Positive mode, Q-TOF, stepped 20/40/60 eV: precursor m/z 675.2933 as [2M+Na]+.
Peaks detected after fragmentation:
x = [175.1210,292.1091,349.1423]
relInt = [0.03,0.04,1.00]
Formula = C13H22N6O2S
Rdbe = 6
Smiles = CC(C)c1cnc(S(=O)(=O)C(C)c2nnnn2C)n1C(C)C
Name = 5-(1-{[1,5-bis(propan-2-yl)-1H-imidazol-2-yl]sulfonyl}ethyl)-1-methyl-1H-1,2,3,4-tetrazole
